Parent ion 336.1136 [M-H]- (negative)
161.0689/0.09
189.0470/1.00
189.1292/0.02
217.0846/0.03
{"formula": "C19H16FN3O2", "smiles": "O=C(CCn1nc(-c2ccc(F)cc2)ccc1=O)Nc1ccccc1", "name": "3-[3-(4-fluorophenyl)-6-oxo-1,6-dihydropyridazin-1-yl]-N-phenylpropanamide", "instrument": "Bruker timsTOF Pro 2", "collision_energy": "stepped 20/40/60 eV", "ccs": "195.5"}
